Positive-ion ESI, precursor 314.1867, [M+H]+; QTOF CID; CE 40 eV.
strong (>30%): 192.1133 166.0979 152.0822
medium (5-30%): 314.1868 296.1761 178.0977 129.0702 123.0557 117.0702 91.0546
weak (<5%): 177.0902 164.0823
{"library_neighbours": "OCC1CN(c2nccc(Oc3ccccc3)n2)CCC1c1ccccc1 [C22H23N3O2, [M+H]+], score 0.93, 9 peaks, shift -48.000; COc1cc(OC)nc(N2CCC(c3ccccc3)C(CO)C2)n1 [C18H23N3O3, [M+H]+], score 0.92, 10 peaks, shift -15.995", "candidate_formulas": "C18H23N3O2 (+1.3 ppm), C8H21F2N9O2 (+2.5 ppm), C12H28ClN3O4 (+8.3 ppm), C11H28N3O5P (+8.8 ppm); 26 CHNOPSFCl formulas within 10 ppm", "formula": "C18H23N3O2", "precursor_ion": "C18H24N3O2+", "fragments": "296.1761 C18H22N3O+; 192.1133 C10H14N3O+; 166.0979 C8H12N3O+; 152.0822 C7H10N3O+; 129.0702 C10H9+; 123.0557 C6H7N2O+; 117.0702 C9H9+; 91.0546 C7H7+", "diagnostic_ions": "91.0546 = benzyl/tropylium", "smiles": "C1(CO)CN(c2nc(C)cc(OC)n2)CCC1c1ccccc1", "name": "[(3R,4R)-1-(4-methoxy-6-methylpyrimidin-2-yl)-4-phenylpiperidin-3-yl]methanol"}
